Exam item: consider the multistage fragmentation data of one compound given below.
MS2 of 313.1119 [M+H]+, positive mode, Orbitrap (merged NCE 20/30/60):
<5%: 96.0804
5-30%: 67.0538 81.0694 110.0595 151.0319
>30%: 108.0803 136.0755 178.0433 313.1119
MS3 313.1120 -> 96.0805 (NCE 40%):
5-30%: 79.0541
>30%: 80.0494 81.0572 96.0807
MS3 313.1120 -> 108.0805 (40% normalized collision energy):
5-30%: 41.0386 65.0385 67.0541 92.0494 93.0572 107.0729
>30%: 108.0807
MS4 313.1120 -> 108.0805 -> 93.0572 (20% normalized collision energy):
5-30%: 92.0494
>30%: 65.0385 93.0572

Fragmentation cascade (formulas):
C16H17N4OS+ -(C10H7N3OS)-> C6H10N+
C16H17N4OS+ -(C9H7N3OS)-> C7H10N+ -(CH3)-> C6H7N+
What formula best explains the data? C16H16N4OS. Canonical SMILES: Cc1ccc(C)n1CC(=O)Nc1nc(-c2ccccn2)cs1.
